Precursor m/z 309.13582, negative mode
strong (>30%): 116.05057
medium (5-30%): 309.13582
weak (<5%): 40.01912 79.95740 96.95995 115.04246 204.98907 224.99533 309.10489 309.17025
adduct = [M-H]-
formula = C17H18N4O2
name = N-{1-[(oxolan-2-yl)methyl]-1H-pyrazol-4-yl}-1H-indole-5-carboxamide
smiles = O=C(Nc1cnn(CC2CCCO2)c1)c1ccc2[nH]ccc2c1
instrument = Orbitrap ID-X, MSn scans merged into one pseudo-MS2
collision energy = merged NCE 20/40/45/60
